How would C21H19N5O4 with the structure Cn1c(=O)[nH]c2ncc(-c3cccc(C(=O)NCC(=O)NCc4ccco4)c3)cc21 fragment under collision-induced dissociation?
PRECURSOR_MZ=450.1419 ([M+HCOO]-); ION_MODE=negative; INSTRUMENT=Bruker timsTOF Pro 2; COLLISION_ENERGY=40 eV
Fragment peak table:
tall (30-100%): 404.1358 | medium (5-30%): 96.0470 / 224.0836 / 263.0971 / 279.0857 / 279.0905 / 281.1056 / 307.0791 / 307.0861 / 324.1112 / 405.1451 | short (0-5%): 96.0432 / 179.0460 / 263.0897 / 267.0898
